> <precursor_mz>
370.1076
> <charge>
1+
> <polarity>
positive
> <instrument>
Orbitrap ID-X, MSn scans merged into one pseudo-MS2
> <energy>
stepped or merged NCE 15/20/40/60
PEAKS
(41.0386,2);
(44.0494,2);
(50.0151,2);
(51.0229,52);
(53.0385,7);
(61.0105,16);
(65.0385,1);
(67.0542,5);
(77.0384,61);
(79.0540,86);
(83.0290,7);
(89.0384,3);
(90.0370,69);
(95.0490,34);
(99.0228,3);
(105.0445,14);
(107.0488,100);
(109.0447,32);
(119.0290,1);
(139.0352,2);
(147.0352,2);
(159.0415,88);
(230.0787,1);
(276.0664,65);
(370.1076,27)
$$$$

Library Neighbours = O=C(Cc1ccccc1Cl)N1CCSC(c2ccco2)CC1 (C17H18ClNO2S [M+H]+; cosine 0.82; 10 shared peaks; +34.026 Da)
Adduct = [M+H]+
Candidate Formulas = C18H18F3NO2S (-1.9 ppm), C10H21Cl2N9S (-3.9 ppm), C12H23ClF3NO4S (+4.0 ppm); 63 CHNOPSFCl formulas within 5 ppm
Formula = C18H18F3NO2S
Precursor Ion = C18H19F3NO2S+
Smiles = O=C(Cc1ccc(C(F)(F)F)cc1)N1CCSC(c2ccco2)CC1
